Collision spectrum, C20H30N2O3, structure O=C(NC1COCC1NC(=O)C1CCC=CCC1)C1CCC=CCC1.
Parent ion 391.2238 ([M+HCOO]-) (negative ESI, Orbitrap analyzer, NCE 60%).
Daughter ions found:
peak 41.9981 I=19
peak 44.9977 I=100
peak 84.0085 I=8
peak 97.0402 I=3
peak 127.0507 I=79
peak 156.1023 I=4
peak 164.1074 I=14
peak 193.1338 I=3
peak 205.1337 I=2
peak 223.1445 I=96
peak 249.1236 I=2
